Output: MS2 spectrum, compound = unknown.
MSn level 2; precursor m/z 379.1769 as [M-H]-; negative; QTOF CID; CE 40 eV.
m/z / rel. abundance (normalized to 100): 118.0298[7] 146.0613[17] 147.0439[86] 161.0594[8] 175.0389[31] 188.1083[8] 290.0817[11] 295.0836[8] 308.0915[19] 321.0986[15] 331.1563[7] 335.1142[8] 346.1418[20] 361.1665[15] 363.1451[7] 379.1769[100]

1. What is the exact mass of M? 380.1848
2. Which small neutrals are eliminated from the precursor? H2O (water) to 361.1665
3. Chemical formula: C21H24N4O3
4. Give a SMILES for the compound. COc1ccc(C2CCCCCN2C(=O)c2cnc3c(cnn3C)c2O)cc1
5. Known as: 5-[2-(4-methoxyphenyl)azepane-1-carbonyl]-1-methyl-1H-pyrazolo[3,4-b]pyridin-4-ol
